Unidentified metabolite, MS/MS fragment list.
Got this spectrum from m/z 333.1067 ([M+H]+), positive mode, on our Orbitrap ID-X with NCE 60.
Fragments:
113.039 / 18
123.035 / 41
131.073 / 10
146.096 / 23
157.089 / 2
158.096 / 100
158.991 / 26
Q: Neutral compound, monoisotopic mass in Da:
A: 332.0995
Q: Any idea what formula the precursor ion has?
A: C17H18FN2O2S+
Q: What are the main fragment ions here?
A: 158.991 C6H4FO2S+; 158.096 C11H12N+; 146.096 C10H12N+; 131.073 C9H9N+
Q: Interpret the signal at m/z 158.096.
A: C11H12N+
Q: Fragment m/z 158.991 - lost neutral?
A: C11H14N2
Q: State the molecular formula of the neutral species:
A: C17H17FN2O2S
Q: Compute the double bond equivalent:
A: 10
Q: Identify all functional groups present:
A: sulfonamide, benzene ring, indole, aryl fluoride
Q: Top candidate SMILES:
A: Cc1cc2cc(CNS(=O)(=O)c3ccc(F)cc3)ccc2n1C
